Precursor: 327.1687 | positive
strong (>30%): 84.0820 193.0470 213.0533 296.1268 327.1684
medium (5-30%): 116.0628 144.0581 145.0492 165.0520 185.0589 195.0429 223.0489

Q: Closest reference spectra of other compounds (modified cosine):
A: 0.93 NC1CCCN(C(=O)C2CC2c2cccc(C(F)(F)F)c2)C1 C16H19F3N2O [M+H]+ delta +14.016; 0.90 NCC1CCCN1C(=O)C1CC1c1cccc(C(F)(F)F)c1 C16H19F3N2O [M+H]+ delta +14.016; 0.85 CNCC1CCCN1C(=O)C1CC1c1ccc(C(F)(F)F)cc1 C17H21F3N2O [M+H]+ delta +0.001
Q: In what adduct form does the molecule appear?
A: [M+H]+
Q: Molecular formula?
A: C17H21F3N2O
Q: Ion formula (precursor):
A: C17H22F3N2O+
Q: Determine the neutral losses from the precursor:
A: CH5N (methylamine) to 296.1268
Q: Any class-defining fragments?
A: 84.0820 = tetrahydropyridinium (piperidine type)
Q: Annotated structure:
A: C1CCN(C(=O)C2CC2c2cccc(C(F)(F)F)c2)CC1NC
Q: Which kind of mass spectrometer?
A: Bruker timsTOF Pro 2
Q: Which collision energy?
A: 20/40/60 eV combined
Q: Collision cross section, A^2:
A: 184.6
